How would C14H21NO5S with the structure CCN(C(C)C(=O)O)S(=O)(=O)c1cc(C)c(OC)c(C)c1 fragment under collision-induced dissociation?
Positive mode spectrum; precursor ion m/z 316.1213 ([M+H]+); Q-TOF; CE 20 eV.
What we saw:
72.081 (100, C4H10N+), 105.070 (10, C8H9+), 116.071 (3, C5H10NO2+), 135.081 (30, C9H11O+), 199.043 (92, C9H11O3S+), 201.039 (5), 270.117 (33, C13H20NO3S+)
